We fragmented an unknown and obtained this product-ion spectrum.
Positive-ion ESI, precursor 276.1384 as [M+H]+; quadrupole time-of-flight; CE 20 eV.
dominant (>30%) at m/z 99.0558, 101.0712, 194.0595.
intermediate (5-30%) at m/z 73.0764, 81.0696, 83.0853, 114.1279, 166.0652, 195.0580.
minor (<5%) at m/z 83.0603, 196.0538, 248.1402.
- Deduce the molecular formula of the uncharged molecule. C11H21N3O3S
- Give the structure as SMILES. CN(C1CCCCC1)S(=O)(=O)N1CCNC(=O)C1
- Name: N-cyclohexyl-N-methyl-3-oxopiperazine-1-sulfonamide
